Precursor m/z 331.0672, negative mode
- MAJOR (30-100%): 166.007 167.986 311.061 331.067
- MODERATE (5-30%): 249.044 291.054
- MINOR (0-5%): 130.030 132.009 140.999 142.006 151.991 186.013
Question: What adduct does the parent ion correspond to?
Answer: [M-H]-
Question: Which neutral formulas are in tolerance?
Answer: C14H15ClF2N2O3 (+1.7 ppm), C8H18Cl2N6O4 (-6.6 ppm), C16H22Cl2OS (-7.1 ppm), C9H13ClF4N6O (-9.3 ppm); 88 CHNOPSFCl formulas within 10 ppm
Question: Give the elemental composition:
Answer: C14H15ClF2N2O3
Question: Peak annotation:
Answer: 311.061 C14H13ClFN2O3-, 291.054 C14H12ClN2O3-, 249.044 C12H10ClN2O2-, 186.013 C8H6ClFNO-, 167.986 C7H3ClNO2-, 166.007 C8H5ClNO-, 151.991 C7H3ClNO-, 130.030 C8H4NO-
Question: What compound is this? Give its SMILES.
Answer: O=C1CCCC(C(=O)Nc2cccc(Cl)c2OCC(F)F)N1
Question: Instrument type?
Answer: Bruker timsTOF Pro 2
Question: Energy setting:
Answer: stepped 20/40/60 eV
Question: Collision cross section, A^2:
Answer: 170.0
